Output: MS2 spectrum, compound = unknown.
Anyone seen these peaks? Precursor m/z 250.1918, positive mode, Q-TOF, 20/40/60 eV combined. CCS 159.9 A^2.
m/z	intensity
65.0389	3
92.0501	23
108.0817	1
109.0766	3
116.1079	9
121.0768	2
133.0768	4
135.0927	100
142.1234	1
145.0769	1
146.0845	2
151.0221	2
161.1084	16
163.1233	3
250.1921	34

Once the [M+H]+ adduct is accounted for, M = 250.1918 - 1.0073 = 249.1845 Da.
Q: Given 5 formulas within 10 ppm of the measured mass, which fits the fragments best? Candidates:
C14H23N3O +1.7 ppm, 98%
C11H24FN3O2 -2.9 ppm, 6%
C12H28NO2P -5.0 ppm, 6%
C7H20FN9 +7.8 ppm, 74%
m/z 116.1079 fits C14H23N3O (as C6H14NO+) and rules out C7H20FN9.
In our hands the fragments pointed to C14H23N3O: +1.7 ppm, RDBE 5.
Top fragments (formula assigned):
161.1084 C10H13N2+, loss of C4H11NO
135.0927 C8H11N2+, loss of C6H13NO
133.0768 C8H9N2+, loss of C6H15NO
116.1079 C6H14NO+, loss of C8H10N2
92.0501 C6H6N+, loss of C8H18N2O
With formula C14H23N3O, the structure that explains the spectrum is CCC(CO)N1CCN(c2cccc(C)n2)CC1.
